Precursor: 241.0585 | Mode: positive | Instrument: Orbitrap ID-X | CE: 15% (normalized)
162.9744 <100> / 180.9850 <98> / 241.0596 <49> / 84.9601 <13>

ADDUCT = [M+Na]+
NEUTRAL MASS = 218.0691
FORMULA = C11H10N2O3
RDBE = 8
